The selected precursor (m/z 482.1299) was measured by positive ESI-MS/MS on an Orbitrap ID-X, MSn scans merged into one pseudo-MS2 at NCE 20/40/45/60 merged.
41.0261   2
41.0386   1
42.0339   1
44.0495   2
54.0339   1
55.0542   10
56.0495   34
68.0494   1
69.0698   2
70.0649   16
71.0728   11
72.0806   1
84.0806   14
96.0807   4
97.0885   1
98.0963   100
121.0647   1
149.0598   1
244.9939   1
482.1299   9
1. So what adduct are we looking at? [M+H]+
2. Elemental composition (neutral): C25H24ClN3O3S
3. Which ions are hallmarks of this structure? 70.0649 = pyrrolinium (proline/pyrrolidine immonium)
4. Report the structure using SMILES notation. COc1cc(-n2cnc3cc(-c4ccc(Cl)cc4)sc3c2=O)ccc1OCCN1CCCC1
